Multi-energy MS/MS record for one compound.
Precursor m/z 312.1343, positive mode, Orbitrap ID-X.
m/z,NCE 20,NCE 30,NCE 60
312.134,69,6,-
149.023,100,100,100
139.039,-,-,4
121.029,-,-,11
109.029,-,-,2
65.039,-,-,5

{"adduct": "[M+H]+", "fragments": "149.023 C8H5O3+; 121.029 C7H5O2+", "formula": "C17H17N3O3", "smiles": "O=C(c1ccc2c(c1)OCO2)N1CCC(Nc2cccnc2)C1"}
